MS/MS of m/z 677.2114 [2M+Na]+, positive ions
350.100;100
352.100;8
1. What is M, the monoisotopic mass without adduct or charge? 327.1105
2. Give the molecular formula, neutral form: C16H19F2NO2S
3. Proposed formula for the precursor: C32H38F4N2NaO4S2+
4. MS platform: Bruker timsTOF Pro 2
5. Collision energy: 40 eV
6. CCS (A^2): 262.5
